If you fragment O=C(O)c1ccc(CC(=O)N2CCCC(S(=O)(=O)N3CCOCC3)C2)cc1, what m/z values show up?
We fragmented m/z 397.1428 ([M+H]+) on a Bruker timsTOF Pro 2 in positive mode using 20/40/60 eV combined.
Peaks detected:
dominant	397.1434 / 246.1131 / 84.0815
intermediate	379.1333 / 310.0748 / 235.1119 / 135.0444 / 107.0499
